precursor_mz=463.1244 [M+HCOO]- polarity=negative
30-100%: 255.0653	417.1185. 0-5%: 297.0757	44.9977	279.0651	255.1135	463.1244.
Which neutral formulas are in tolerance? C21H22O9 (-0.4 ppm), C9H20ClF5N8O3 (-1.2 ppm), C14H28ClN2O8P (-2.4 ppm), C20H25F3O2S2 (+3.3 ppm); 112 CHNOPSFCl formulas within 5 ppm. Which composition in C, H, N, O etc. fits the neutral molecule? C21H22O9. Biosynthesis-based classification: Shikimates and Phenylpropanoids > Flavonoids. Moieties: ketone; phenol; alcohol; glycoside; benzene ring. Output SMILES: O(c1cc(O)c2c(c1)OC(c1ccccc1)CC2=O)C1OC(CO)C(O)C(O)C1O. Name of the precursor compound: Pinocembrin-7-O-D-glucoside. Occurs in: Viscum articulatum, Viscum coloratum. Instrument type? Orbitrap ID-X. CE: NCE 15.
